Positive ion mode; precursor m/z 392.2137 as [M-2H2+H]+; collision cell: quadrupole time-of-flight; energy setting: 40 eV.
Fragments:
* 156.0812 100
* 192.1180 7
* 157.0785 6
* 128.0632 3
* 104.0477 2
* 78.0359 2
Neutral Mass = 395.2373
Candidate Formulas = C24H30FN3O (+1.1 ppm), C18H32F3N3O3 (-4.7 ppm), C19H39ClNO3P (+5.4 ppm), C21H34FN3OS (-7.4 ppm), C18H37NO6S (+9.0 ppm); 38 CHNOPSFCl formulas within 10 ppm
Formula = C24H30FN3O
Fragments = 192.1180 C12H15FN+, 156.0812 C11H10N+
Rdbe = 11
Smiles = O=C(CN1CCCC1Cc1ccc(F)cc1)NCC1CCN(c2ccccc2)C1
